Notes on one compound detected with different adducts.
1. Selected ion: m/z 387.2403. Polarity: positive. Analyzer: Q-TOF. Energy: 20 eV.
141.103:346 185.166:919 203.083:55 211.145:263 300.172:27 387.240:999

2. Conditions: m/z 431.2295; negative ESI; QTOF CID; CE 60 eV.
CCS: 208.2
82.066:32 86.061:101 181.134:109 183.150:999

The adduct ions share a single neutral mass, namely 386.2330 from 387.2403 as [M+H]+, 386.2313 from 431.2295 as [M+HCOO]-.
1. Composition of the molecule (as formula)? C21H30N4O3
2. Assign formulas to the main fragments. from the [M+HCOO]- precursor, 183.150 C10H19N2O-, 181.134 C10H17N2O-, 86.061 C4H8NO-, 82.066 C5H8N-
3. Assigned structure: CC(C)C(=O)NCC1CCCN(C(=O)NC2CCN(c3ccccc3)C2=O)C1
4. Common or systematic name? 3-[(2-methylpropanamido)methyl]-N-(2-oxo-1-phenylpyrrolidin-3-yl)piperidine-1-carboxamide
